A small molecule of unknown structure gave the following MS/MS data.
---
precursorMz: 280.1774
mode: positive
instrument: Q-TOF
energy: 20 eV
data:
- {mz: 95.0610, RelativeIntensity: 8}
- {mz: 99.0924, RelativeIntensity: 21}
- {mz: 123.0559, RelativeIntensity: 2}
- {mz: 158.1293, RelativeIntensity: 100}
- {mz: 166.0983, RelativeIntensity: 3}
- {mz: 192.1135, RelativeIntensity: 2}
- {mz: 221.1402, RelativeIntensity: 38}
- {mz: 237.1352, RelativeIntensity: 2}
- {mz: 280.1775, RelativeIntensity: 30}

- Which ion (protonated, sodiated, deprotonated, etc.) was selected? [M+H]+
- Elemental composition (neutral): C13H21N5O2
- Which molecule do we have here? N-methyl-2-{4-[2-(1-methyl-1H-pyrazol-4-yl)acetyl]piperazin-1-yl}acetamide
- Which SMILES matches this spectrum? CNC(=O)CN1CCN(C(=O)Cc2cnn(C)c2)CC1
